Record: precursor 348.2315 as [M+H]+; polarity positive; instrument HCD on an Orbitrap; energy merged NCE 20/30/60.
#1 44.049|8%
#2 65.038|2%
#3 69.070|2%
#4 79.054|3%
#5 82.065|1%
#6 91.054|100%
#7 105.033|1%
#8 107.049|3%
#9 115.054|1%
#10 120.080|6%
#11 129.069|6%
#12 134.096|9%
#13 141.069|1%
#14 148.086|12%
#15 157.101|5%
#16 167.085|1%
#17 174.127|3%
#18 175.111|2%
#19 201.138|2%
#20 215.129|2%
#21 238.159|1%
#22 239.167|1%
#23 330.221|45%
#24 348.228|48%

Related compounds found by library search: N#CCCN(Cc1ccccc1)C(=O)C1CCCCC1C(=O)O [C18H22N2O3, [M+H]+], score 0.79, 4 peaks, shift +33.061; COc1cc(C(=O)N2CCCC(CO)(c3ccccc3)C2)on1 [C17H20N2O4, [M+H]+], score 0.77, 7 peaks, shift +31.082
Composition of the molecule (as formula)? C24H29NO
Elemental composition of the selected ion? C24H30NO+
Which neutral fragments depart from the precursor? H2O (water) to 330.221
Which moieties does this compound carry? alcohol, tertiary amine, benzene ring, alkyne
Proposed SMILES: CN(CC#CCC(O)(c1ccccc1)C1CCCC1)Cc1ccccc1
Which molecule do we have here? 5-[benzyl(methyl)amino]-1-cyclopentyl-1-phenylpent-3-yn-1-ol
